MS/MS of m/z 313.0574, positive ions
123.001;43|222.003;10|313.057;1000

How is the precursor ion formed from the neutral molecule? [M+H]+
Possible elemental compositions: C7H13F5N4S2 (-0.2 ppm), C15H12N4S2 (-0.7 ppm), C7H13F4N2O5P (+1.0 ppm), C10H17Cl2F3O3 (-1.8 ppm), C13H16Cl2F2O2 (+1.9 ppm); 39 CHNOPSFCl formulas within 5 ppm
Neutral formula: C15H12N4S2
Rings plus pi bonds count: 12
Candidate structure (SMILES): c1ccc(CCc2nnc3sc(-c4cccs4)nn23)cc1
MS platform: Orbitrap ID-X
CE: NCE 20
